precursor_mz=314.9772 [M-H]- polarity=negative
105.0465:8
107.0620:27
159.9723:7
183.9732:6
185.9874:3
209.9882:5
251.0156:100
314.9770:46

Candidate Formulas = C12H10Cl2N2O2S (+1.5 ppm), C11H5FO10 (-7.0 ppm), C9H10ClFO7S (+7.9 ppm); 89 CHNOPSFCl formulas within 10 ppm
Formula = C12H10Cl2N2O2S
Precursor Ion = C12H9Cl2N2O2S-
Groups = sulfonamide, benzene ring, pyridine, aryl chloride
Smiles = Cc1ccnc(NS(=O)(=O)c2ccc(Cl)c(Cl)c2)c1
Instrument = Bruker timsTOF Pro 2
Collision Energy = 20/40/60 eV combined
Ccs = 166.5
